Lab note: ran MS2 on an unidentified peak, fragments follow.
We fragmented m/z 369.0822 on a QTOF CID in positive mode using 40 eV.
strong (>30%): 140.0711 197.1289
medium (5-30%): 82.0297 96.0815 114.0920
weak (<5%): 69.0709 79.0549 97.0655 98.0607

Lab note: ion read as [M+H]+, so M = 369.0822 - 1.0073 = 368.0749 Da.
Allowing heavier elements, C16H21BrN2O3 fits at +3.7 ppm (RDBE 7).
Product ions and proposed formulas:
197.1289 C10H17N2O2+, loss of C6H5BrO
140.0711 C7H10NO2+, loss of C9H12BrNO
114.0920 C6H12NO+, loss of C10H10BrNO2
98.0607 C5H8NO+, loss of C11H14BrNO2
96.0815 C6H10N+, loss of C10H12BrNO3
82.0297 C4H4NO+, loss of C12H18BrNO2
79.0549 C6H7+, loss of C10H15BrN2O3
Compound: C1CC2CN(C(=O)NCC(C)Oc3ccccc3Br)CC1O2; Formula: C16H21BrN2O3
